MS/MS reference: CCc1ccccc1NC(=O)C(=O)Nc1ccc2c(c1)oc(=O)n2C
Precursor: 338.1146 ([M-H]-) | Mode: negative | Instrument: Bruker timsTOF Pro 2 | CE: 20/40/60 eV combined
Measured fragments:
Product m/z	norm. int.	Ion
338.1141	0.590	C18H16N3O4-
163.0512	0.615	C8H7N2O2-
148.0277	1.000	C7H4N2O2-
135.0573	0.027	C7H7N2O-
120.0819	0.096	C8H10N-
120.0323	0.031
119.0253	0.047	C6H3N2O-
CCS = 196.5
